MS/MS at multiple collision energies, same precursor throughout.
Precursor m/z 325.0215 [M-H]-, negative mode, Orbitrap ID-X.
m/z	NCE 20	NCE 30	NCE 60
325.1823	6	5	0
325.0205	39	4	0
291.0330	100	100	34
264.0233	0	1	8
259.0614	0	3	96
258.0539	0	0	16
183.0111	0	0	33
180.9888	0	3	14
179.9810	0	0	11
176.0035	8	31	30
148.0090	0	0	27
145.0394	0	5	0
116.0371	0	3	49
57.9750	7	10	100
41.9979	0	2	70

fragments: 180.9888 C7H5N2S2-, 179.9810 C7H4N2S2-, 176.0035 C8H4N2OS-, 148.0090 C7H4N2S-, 116.0371 C7H4N2-, 41.9979 CNO-
formula: C15H10N4OS2
smiles: C(Sc1nc(=O)c2ccccc2[nH]1)c1cccc2nsnc12
